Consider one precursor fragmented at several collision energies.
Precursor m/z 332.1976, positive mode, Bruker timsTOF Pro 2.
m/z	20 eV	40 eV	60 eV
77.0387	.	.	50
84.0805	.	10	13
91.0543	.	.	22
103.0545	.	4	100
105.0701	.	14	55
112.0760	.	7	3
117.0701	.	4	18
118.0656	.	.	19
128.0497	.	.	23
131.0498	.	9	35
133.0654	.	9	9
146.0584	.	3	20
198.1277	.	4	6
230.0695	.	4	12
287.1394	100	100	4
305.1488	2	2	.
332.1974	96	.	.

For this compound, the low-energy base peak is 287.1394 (C16H19N2O3+) and the high-energy base peak is 103.0545 (C8H7+).
What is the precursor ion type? [M+H]+. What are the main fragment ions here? 287.1394 C16H19N2O3+; 131.0498 C9H7O+; 128.0497 C9H6N+; 118.0656 C8H8N+; 117.0701 C9H9+; 105.0701 C8H9+; 103.0545 C8H7+; 91.0543 C7H7+. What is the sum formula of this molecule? C18H25N3O3. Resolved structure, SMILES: C1(=O)NC(C(C)(C)C)C(=O)N1CCc1cccc(C(=O)N(C)C)c1.
